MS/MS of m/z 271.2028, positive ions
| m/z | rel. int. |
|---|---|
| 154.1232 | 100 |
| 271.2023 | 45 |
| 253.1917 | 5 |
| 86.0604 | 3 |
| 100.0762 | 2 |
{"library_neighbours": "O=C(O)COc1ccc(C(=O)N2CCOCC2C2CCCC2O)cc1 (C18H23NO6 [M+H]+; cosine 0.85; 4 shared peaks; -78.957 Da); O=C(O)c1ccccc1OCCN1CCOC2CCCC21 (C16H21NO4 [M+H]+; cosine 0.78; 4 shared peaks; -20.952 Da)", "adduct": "[M+H]+", "neutral_mass": "270.1943", "candidate_formulas": "C14H26N2O3 (+4.4 ppm), C12H23FN6 (-4.8 ppm), C14H26F4 (-5.7 ppm), C9H24F2N6O (-9.0 ppm)", "formula": "C14H26N2O3", "smiles": "C(C1CCC1)N1CCOCC1C(=O)NCC(C)(C)O", "instrument": "Bruker timsTOF Pro 2", "collision_energy": "20 eV"}
